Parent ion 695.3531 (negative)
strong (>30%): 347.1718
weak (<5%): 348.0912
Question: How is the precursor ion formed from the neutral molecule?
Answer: [2M-H]-
Question: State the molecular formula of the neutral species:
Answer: C17H24N4O4
Question: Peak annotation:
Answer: 347.1718 C17H23N4O4-
Question: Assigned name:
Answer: 6-{2-[6-(methoxymethyl)-2,2-dimethylmorpholin-4-yl]-2-oxoethyl}-5-methyl-4H,7H-pyrazolo[1,5-a]pyrimidin-7-one
Question: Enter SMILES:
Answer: CC1(C)CN(C(=O)Cc2c(C)[nH]c3ccnn3c2=O)CC(COC)O1
Question: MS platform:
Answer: Bruker timsTOF Pro 2
Question: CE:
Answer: 20/40/60 eV combined
Question: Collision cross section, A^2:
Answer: 251.5
